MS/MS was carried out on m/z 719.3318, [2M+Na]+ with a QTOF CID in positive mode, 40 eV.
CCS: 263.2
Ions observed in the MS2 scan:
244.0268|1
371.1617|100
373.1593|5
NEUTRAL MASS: 348.1717
FORMULA: C18H25ClN4O
